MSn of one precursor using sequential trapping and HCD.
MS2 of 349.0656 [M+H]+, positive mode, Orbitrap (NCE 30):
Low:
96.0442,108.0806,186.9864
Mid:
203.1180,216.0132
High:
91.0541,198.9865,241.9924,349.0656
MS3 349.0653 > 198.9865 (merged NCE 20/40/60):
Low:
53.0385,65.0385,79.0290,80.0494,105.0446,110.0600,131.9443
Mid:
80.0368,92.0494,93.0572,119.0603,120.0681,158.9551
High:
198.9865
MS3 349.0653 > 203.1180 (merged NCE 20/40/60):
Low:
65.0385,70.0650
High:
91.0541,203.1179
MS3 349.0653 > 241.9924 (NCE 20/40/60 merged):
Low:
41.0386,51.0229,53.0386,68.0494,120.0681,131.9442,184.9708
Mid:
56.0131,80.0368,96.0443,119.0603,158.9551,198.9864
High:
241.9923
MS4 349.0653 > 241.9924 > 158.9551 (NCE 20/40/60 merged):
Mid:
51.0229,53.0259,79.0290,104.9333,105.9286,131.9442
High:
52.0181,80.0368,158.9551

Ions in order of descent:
C15H18BrN4O+ -(C8H10N2O)-> C7H8BrN2+
C15H18BrN4O+ -(C3H3BrN2)-> C12H15N2O+
C15H18BrN4O+ -(C7H9N)-> C8H9BrN3O+ -(C4H5NO)-> C4H4BrN2+
Question: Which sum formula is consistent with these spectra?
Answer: C15H17BrN4O
Question: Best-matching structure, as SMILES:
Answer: C(=O)(NCc1ccccc1)N1CC(Cn2cc(Br)cn2)C1
